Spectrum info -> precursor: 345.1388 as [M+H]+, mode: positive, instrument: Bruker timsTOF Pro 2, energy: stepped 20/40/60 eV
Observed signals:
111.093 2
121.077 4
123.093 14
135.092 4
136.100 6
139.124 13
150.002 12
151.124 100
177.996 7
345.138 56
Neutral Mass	344.1307
Precursor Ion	C17H21N4O2S+
Fragments	177.996 C8H4NO2S+, 151.124 C9H15N2+, 150.002 C7H4NOS+, 139.124 C8H15N2+, 136.100 C8H12N2+, 135.092 C8H11N2+, 123.093 C7H11N2+, 121.077 C7H9N2+
Formula	C17H20N4O2S
Rdbe	10
Groups	amide, furan, pyrazole, thiazole
Smiles	CCc1nn(C)c(CC)c1CNC(=O)c1cnc(-c2ccco2)s1
